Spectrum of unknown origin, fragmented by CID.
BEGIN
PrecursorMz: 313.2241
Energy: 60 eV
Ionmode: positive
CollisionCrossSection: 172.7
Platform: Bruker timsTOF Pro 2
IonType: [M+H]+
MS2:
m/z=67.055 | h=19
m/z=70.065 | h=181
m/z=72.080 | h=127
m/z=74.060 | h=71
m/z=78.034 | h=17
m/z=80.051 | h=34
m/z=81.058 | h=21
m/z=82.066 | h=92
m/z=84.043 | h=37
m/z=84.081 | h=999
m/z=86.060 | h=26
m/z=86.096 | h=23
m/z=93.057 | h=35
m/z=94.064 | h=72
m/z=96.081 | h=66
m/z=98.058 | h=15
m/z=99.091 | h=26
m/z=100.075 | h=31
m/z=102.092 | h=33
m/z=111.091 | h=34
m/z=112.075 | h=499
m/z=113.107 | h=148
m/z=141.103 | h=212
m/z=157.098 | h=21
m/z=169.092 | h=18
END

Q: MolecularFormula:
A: C15H28N4O3
Q: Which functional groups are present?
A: amide; lactam; tertiary amine; morpholine
Q: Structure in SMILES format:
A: CN(C)CC1CN(CC(=O)NC2CCCCNC2=O)CCO1
